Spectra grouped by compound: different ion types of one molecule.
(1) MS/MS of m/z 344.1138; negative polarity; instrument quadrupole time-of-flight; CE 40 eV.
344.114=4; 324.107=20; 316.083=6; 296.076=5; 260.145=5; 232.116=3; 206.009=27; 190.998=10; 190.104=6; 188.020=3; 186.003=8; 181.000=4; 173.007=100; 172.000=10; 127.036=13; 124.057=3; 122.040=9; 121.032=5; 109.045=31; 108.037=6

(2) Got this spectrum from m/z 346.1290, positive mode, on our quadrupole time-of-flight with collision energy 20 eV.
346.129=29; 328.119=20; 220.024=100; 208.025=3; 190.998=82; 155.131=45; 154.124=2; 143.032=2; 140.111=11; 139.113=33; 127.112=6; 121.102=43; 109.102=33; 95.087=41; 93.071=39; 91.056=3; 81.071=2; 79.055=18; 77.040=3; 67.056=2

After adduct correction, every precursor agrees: 345.1211 from 344.1138 as [M-H]-, 345.1217 from 346.1290 as [M+H]+.
Formula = C16H21F2NO3S
Fragments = from the [M+H]+ precursor, 220.024 C8H8F2NO2S+; 190.998 C7H5F2O2S+; 155.131 C9H17NO+; 139.113 C9H15O+; 95.087 C7H11+
Smiles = Cc1cc(S(=O)(=O)NCC2CCOC3(CCC3)C2)c(F)cc1F
